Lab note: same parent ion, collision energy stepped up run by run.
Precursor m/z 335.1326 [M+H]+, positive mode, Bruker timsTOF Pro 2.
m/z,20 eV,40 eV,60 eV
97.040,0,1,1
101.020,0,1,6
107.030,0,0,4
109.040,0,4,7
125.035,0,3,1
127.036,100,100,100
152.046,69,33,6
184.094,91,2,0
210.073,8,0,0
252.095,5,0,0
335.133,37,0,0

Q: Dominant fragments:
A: 184.094 C10H12F2N+; 152.046 C6H6N3O2+; 127.036 C7H5F2+
Q: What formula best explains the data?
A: C16H16F2N4O2
Q: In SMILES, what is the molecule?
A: Cn1ccnc(NC(=O)N(Cc2c(F)cccc2F)C2CC2)c1=O
